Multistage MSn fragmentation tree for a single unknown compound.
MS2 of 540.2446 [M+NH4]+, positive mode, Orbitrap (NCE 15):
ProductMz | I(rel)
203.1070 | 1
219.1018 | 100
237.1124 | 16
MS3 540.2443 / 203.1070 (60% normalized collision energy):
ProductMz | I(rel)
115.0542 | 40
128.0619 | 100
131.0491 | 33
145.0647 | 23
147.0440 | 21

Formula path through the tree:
C26H38NO11+, minus C13H23NO9 gives C13H15O2+
FORMULA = C26H34O11
SMILES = COc1cc(C2c3cc(O)c(OC)cc3CC(CO)C2COC2OC(CO)C(O)C(O)C2O)ccc1O
NAME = Isolariciresinol 9'-O-glucoside
